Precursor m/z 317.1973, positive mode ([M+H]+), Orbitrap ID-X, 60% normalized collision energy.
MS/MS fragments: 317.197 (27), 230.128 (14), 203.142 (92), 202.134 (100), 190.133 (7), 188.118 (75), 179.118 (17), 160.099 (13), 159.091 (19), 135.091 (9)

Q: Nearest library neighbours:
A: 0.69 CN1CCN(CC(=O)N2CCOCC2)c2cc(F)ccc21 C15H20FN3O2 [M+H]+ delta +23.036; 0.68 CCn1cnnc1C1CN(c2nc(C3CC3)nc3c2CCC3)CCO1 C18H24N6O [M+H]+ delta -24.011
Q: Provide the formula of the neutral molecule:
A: C17H24N4O2
Q: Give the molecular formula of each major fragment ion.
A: 230.128 C13H16N3O+, 203.142 C12H17N3+, 202.134 C12H16N3+, 188.118 C11H14N3+, 159.091 C10H11N2+
Q: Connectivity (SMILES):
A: n1c(C2CC2)nc2c(c1N(C)CC(=O)N1CCOCC1)CCC2
